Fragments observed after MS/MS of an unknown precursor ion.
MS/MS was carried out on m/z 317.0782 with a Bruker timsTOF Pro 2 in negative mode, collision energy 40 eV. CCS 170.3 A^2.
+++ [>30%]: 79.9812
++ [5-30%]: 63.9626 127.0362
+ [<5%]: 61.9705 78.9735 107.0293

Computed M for [M-H]-: 317.0782 + 1.0073 = 318.0855
Taking C13H16F2N2O3S from the 74 candidates at 10 ppm (+1.6 ppm error, RDBE 6).
Top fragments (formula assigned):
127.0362 C7H5F2-, loss of C6H10N2O3S
79.9812 H2NO2S-, loss of C13H13F2NO
78.9735 HNO2S-, loss of C13H14F2NO
63.9626 O2S-, loss of C13H15F2N2O
61.9705 NOS-, loss of C13H15F2NO2
Verdict: 1-[4-(difluoromethyl)benzoyl]piperidine-3-sulfonamide, formula C13H16F2N2O3S, SMILES NS(=O)(=O)C1CCCN(C(=O)c2ccc(C(F)F)cc2)C1.
